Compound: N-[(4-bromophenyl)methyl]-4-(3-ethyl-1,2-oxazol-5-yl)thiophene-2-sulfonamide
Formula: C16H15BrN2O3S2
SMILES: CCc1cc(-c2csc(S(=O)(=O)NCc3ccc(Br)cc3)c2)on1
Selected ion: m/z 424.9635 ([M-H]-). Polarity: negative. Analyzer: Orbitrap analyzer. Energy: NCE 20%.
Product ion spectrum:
424.961 100 = C16H14BrN2O3S2-; 64.969 70 = HO2S-; 178.032 14 = C9H8NOS-; 245.921 7; 63.962 6 = O2S-; 177.024 3 = C9H7NOS-; 78.918 3 = Br-; 247.937 3
